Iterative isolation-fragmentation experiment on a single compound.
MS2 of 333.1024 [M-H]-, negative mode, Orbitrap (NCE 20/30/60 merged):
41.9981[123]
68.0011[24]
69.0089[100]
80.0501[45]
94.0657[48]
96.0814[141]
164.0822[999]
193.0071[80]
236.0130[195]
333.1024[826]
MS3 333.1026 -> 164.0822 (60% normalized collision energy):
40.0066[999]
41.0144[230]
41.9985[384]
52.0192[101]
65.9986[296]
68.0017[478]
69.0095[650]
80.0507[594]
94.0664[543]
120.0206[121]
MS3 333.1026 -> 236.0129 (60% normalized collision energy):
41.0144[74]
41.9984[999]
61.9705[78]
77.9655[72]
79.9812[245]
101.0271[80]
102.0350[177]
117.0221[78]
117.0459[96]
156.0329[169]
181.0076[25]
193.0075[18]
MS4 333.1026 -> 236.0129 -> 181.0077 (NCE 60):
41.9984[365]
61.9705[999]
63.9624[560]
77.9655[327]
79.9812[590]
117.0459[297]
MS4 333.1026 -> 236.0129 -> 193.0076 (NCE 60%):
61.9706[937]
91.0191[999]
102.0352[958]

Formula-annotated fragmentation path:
C15H17N4O3S- -(C7H7NO2S)-> C8H10N3O-
C15H17N4O3S- -(C6H11N)-> C9H6N3O3S- -(C2HNO)-> C7H5N2O2S-
C15H17N4O3S- -(C6H11N)-> C9H6N3O3S- -(CHNO)-> C8H5N2O2S-
Top-ranked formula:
C15H18N4O3S
Top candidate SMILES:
CCC(C#N)(CC)c1nc(Cc2cccc(S(N)(=O)=O)c2)no1
